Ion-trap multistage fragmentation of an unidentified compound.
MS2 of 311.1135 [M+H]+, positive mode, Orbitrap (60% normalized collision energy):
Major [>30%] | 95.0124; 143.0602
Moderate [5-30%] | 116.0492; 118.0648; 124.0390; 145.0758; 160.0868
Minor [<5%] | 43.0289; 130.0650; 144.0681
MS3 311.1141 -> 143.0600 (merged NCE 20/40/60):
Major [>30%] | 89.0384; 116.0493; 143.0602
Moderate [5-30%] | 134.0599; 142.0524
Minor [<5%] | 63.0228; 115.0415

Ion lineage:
C16H15N4O3+ -(C7H8N2O3)-> C9H7N2+
Which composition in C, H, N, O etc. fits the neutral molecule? C16H14N4O3
Annotation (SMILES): O=C(CNC(=O)c1ccco1)NN=Cc1c[nH]c2ccccc12
